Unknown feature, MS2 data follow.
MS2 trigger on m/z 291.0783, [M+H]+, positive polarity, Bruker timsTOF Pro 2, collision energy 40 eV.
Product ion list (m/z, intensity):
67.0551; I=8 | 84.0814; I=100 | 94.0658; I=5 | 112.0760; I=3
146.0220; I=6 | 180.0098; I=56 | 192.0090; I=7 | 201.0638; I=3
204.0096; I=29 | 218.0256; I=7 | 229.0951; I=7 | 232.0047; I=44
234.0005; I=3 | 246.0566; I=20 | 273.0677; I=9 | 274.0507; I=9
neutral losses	CH3NO (formamide (or NH3 + CO)) to 246.0566
formula	C12H13F3N2OS
groups	lactam; thioether; pyridine; trifluoromethyl
smiles	O=C1NCCCCC1Sc1ccc(C(F)(F)F)cn1
